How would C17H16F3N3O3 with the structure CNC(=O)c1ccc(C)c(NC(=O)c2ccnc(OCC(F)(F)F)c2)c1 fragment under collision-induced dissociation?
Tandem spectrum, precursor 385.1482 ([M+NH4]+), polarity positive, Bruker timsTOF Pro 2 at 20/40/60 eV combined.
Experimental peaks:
106.0651 (2) <C7H8N+> / 149.0203 (4) / 157.0336 (2) / 176.0323 (19) <C7H5F3NO+> / 198.0781 (2) <C12H10N2O+> / 204.0273 (28) <C8H5F3NO2+> / 291.0742 (2) <C15H10F3N2O+> / 309.0851 (20) <C15H12F3N2O2+> / 311.1004 (14) <C15H14F3N2O2+> / 337.0798 (100) <C16H12F3N2O3+> / 368.1222 (73) <C17H17F3N3O3+>
Collision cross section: 266.2
